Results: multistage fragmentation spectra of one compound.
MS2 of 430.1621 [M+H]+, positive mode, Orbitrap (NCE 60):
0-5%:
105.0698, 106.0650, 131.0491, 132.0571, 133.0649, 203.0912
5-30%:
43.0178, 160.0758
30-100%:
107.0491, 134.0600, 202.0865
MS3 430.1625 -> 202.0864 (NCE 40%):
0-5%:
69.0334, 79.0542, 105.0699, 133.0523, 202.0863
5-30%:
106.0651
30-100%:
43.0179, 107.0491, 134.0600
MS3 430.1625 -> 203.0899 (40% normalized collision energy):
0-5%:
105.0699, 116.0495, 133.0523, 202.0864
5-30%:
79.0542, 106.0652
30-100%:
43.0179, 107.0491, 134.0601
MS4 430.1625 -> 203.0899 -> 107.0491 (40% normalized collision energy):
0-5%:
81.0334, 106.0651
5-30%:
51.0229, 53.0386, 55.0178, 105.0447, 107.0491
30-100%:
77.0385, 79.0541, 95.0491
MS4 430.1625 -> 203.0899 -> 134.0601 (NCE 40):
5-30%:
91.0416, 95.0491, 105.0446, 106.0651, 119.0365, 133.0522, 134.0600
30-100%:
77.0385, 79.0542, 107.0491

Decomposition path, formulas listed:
C22H20N7O3+ -(C10H8N6O)-> C12H12NO2+
FORMULA	C22H19N7O3
CLASS	Azoles / Oxazoles
SMILES	o1c(-c2ccccc2OC)nc(Cn2nnc(-c3nc(-c4ccccn4)no3)c2C)c1C
